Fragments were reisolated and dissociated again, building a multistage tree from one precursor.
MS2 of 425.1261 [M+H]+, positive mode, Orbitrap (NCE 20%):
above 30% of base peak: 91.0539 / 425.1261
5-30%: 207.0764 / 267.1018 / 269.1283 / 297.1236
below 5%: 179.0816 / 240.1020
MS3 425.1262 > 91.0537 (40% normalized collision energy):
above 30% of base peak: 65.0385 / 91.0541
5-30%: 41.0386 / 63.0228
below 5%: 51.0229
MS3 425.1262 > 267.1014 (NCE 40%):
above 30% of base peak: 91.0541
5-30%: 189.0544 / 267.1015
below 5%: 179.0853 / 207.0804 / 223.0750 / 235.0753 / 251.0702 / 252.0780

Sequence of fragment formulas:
C23H22ClN2O4+ -(C16H15ClN2O4)-> C7H7+
Formula	C23H21ClN2O4
Smiles	C(Oc1c(C=NNC(=O)COc2ccc(Cl)cc2)cccc1OC)c1ccccc1
